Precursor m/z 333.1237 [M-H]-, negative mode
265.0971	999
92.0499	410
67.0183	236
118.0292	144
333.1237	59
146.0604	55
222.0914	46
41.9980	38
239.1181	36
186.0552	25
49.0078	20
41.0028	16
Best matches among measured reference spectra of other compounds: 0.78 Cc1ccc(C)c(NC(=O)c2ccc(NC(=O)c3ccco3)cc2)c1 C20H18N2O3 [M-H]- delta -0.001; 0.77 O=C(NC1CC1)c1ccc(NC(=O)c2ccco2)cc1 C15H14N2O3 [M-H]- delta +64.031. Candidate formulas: C10H24F2N4O2S2 (+0.3 ppm), C14H19N6O2P (+0.8 ppm), C20H18N2O3 (-2.3 ppm); 31 CHNOPSFCl formulas within 5 ppm. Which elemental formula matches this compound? C20H18N2O3. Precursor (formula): C20H17N2O3-. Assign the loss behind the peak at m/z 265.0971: C4H4O. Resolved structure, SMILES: Cc1cc(C)cc(NC(=O)c2ccc(NC(=O)c3ccco3)cc2)c1. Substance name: N-{4-[(3,5-dimethylanilino)carbonyl]phenyl}-2-furamide. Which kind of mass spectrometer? Orbitrap ID-X. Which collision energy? 45% (normalized).
